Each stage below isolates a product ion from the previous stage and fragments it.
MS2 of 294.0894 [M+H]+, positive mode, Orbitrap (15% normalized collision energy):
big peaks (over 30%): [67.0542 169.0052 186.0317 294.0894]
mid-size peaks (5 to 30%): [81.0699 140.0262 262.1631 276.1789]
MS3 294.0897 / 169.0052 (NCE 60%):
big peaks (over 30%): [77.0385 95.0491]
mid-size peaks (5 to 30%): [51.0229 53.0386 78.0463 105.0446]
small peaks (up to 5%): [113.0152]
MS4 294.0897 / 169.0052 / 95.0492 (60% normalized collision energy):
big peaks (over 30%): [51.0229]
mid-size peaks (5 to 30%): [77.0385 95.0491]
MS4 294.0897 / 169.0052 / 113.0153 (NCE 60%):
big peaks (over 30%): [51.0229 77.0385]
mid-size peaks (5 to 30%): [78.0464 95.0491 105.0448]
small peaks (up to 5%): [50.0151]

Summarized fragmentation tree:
C15H17ClNO3+, minus C7H11NO gives C8H6ClO2+, minus C2O2 gives C6H6Cl+
Formula: C15H16ClNO3
Smiles: O=C(CC1C=CCC1)NC(C(=O)O)c1ccc(Cl)cc1
